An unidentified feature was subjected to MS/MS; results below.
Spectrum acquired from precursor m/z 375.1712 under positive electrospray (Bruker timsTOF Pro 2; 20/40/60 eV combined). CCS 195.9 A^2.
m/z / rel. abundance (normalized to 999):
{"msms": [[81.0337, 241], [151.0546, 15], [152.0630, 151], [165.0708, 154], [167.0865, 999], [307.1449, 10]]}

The [M+H]+ assignment implies a neutral mass of 375.1712 - 1.0073 = 374.1639 Da.
Of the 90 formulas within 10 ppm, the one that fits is C23H22N2O3 (+2.4 ppm, RDBE 14).
Can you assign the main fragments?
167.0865 C13H11+, loss of C10H12N2O3
165.0708 C13H9+, loss of C10H14N2O3
81.0337 C5H5O+, loss of C18H18N2O2
Annotation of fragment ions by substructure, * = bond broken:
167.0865 *C(c1ccccc1)c1ccccc1
165.0708 *C(c1ccccc1)c1ccccc1
81.0337 *Cc1ccco1
So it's C(c1ccco1)N1CC(C(=O)NC(c2ccccc2)c2ccccc2)CC1=O, which fits C23H22N2O3.
